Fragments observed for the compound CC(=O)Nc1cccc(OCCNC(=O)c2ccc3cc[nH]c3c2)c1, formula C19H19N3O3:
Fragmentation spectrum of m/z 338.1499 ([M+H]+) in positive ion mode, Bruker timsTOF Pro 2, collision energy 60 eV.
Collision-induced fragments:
#,MZ,rel_int
1,89.039,95
2,116.050,999
3,144.045,521
4,187.087,35
